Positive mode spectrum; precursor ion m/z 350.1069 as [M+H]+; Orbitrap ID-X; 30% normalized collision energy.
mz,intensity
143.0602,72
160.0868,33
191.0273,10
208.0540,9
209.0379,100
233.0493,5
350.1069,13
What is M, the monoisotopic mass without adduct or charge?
349.0997
Precursor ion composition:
C18H16N5OS+
Which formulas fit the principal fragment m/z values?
191.0273 C9H7N2OS+, 160.0868 C9H10N3+, 143.0602 C9H7N2+
Suggest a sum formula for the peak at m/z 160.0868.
C9H10N3+
Neutral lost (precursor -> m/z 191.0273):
C9H9N3
Empirical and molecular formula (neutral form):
C18H15N5OS
How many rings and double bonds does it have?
14
Present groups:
amide; benzene ring; indole; thiophene; pyrazole
Any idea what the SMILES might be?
c1(-c2cc(C(=O)NN=Cc3c[nH]c4ccccc34)n[nH]2)ccc(C)s1
